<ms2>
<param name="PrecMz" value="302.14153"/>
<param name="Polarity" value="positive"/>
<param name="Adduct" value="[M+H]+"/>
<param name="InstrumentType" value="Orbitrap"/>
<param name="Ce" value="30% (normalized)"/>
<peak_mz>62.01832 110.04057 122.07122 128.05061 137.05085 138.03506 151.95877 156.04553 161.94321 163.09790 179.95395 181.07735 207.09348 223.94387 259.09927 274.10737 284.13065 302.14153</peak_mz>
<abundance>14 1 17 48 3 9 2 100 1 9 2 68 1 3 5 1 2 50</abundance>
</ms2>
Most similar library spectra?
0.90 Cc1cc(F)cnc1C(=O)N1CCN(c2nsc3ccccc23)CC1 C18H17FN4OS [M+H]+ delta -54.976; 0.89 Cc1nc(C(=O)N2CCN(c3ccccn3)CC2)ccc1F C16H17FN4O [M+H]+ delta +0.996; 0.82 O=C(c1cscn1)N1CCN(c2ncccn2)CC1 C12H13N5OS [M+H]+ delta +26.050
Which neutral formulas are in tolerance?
C7H18ClF2N9 (+0.3 ppm), C9H24ClN5O2S (+1.1 ppm), C15H16FN5O (+1.2 ppm), C11H21F2NO6 (+1.9 ppm), C13H21FN3O2P (-4.3 ppm); 12 CHNOPSFCl formulas within 5 ppm
Which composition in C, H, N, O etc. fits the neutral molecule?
C15H16FN5O
The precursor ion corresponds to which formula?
C15H17FN5O+
Detected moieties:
amide, pyridine, piperazine, pyrimidine, aryl fluoride
Enter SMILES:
Cc1cc(F)cnc1C(=O)N1CCN(c2ncccn2)CC1
